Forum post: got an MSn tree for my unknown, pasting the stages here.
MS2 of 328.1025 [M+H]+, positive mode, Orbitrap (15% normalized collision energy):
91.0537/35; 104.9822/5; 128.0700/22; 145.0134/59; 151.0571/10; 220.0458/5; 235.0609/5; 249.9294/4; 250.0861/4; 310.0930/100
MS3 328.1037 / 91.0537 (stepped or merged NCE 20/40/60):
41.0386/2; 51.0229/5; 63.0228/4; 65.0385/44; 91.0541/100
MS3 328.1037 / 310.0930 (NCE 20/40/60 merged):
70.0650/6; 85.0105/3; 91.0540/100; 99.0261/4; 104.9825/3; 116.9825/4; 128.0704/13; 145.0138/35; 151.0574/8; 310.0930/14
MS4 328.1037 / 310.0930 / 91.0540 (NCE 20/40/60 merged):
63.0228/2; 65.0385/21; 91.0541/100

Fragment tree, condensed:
C15H22NO3S2+, minus C8H15NO3S2 gives C7H7+
C15H22NO3S2+, minus H2O gives C15H20NO2S2+, minus C8H13NO2S2 gives C7H7+
{"formula": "C15H21NO3S2", "smiles": "O=C(COCc1ccccc1)NCC1(O)CSCCSC1"}
